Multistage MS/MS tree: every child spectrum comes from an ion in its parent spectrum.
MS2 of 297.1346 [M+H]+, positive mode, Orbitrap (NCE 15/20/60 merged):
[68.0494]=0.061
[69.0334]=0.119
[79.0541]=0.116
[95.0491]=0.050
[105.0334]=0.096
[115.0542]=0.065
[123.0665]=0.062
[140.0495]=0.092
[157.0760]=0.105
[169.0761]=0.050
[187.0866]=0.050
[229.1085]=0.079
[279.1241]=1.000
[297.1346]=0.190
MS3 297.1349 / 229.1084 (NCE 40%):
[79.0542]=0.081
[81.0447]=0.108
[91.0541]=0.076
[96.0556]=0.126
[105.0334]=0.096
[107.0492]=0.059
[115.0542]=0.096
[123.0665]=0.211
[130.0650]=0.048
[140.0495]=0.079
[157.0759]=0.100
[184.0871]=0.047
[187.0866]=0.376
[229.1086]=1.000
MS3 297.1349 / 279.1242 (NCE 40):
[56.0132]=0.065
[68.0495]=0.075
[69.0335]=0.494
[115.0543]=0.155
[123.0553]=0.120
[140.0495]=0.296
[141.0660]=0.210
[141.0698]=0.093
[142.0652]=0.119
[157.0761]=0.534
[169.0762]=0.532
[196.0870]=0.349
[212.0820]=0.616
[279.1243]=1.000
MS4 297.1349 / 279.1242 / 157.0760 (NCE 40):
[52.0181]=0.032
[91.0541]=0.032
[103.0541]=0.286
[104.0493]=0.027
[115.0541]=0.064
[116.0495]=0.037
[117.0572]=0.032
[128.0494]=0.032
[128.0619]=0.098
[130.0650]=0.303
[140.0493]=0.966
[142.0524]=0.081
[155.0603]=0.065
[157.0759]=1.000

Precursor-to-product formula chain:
C16H17N4O2+, minus C4H4O gives C12H13N4O+
C16H17N4O2+, minus H2O gives C16H15N4O+, minus C6H6N2O gives C10H9N2+
formula: C16H16N4O2
smiles: OC(c1ccccc1)c1cnn(Cc2noc(C3CC3)n2)c1
